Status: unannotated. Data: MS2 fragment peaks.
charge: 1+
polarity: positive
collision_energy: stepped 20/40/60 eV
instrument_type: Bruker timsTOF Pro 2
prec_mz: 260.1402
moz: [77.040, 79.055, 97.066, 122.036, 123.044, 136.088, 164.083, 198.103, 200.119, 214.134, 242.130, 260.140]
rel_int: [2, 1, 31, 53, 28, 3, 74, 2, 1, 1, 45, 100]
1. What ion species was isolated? [M+H]+
2. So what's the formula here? C14H17N3O2
3. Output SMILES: Cc1cc(C)c(C(=O)Nc2cc3n(n2)CCCC3)o1
